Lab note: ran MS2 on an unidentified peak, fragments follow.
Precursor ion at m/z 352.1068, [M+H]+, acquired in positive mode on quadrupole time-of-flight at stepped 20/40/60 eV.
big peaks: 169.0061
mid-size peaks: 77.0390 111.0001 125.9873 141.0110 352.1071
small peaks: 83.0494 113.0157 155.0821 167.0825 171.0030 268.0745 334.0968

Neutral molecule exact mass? 351.0986
Deduce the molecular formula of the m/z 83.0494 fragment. C5H7O+
Substructure-indicative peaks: 77.0390 = phenyl
State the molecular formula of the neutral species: C16H18ClN3O4
Anyone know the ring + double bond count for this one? 9
Suggested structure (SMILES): COc1cc(C(=O)NCC2CCOC2c2nc(C)no2)ccc1Cl
